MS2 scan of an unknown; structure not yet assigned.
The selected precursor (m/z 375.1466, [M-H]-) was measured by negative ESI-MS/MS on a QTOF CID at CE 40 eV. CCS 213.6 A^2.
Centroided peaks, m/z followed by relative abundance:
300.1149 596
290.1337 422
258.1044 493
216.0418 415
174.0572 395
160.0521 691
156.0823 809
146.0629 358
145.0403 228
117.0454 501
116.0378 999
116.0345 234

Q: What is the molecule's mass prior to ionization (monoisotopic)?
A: 376.1535
Q: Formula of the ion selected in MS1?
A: C21H19N4O3-
Q: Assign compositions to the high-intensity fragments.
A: 300.1149 C19H14N3O-, 160.0521 C8H6N3O-, 156.0823 C11H10N-, 117.0454 C7H5N2-, 116.0378 C7H4N2-
Q: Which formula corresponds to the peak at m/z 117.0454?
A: C7H5N2-
Q: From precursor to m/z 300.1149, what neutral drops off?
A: C2H5NO2
Q: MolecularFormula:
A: C21H20N4O3
Q: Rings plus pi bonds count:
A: 14
Q: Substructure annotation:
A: amide, lactam, benzene ring, morpholine, pyrazole
Q: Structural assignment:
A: O=C1COCC(CC2CN(C(=O)c3ccc4[nH]ncc4c3)c3ccccc32)N1
Q: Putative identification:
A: 5-{[1-(1H-indazole-5-carbonyl)-2,3-dihydro-1H-indol-3-yl]methyl}morpholin-3-one
